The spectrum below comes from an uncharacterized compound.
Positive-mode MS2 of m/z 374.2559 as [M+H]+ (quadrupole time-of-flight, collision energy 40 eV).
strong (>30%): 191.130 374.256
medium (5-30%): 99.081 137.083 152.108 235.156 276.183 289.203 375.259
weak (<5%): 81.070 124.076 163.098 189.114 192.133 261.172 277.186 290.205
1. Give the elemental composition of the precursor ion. C20H32N5O2+
2. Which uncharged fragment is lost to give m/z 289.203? C4H7NO
3. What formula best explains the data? C20H31N5O2
4. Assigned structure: O=C1CCCN1C1CCN(c2nnc(C3CC3)n2CC2CCCCO2)CC1
